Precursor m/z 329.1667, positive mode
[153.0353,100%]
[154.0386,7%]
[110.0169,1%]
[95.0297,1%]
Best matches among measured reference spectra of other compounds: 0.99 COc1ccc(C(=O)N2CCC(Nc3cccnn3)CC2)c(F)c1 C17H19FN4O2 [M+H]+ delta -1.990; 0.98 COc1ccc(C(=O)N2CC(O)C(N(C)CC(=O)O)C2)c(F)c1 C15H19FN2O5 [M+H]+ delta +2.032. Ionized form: [M+H]+. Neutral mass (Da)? 328.1587. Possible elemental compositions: C19H21FN2O2 (+2.2 ppm), C13H23F3N2O4 (-4.8 ppm), C15H30Cl2O3 (+6.8 ppm); 42 CHNOPSFCl formulas within 10 ppm. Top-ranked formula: C19H21FN2O2. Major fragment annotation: 153.0353 C8H6FO2+. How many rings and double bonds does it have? 10. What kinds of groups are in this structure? amide; methoxy; tertiary amine; benzene ring; pyrrolidine; aryl fluoride. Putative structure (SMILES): COc1ccc(C(=O)Nc2ccc(CN3CCCC3)cc2)c(F)c1. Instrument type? Bruker timsTOF Pro 2. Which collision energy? 40 eV. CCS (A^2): 188.0.
